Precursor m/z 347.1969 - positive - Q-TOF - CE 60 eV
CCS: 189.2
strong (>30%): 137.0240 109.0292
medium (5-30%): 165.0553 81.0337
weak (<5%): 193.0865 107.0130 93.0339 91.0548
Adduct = [M+H]+
Neutral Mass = 346.1893
Precursor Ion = C19H27N2O4+
Fragments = 165.0553 C9H9O3+; 81.0337 C5H5O+
Formula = C19H26N2O4
Rdbe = 8
Groups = amide, benzene ring
Name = 3-(3,4-diethoxybenzamido)bicyclo[2.2.1]heptane-2-carboxamide
Smiles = CCOc1ccc(C(=O)NC2C3CCC(C3)C2C(N)=O)cc1OCC
